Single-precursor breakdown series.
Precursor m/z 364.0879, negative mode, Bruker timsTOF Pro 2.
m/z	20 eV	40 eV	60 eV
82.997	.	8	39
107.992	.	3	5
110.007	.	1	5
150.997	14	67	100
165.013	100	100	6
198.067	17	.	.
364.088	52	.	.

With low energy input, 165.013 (C7H5N2OS-) is the prominent product ion; with high energy input, 150.997 (C6H3N2OS-) is.
Q: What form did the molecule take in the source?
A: [M-H]-
Q: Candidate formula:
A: C18H15N5O2S
Q: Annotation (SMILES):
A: O=C(Cn1cnc2sccc2c1=O)NCc1cnn(-c2ccccc2)c1
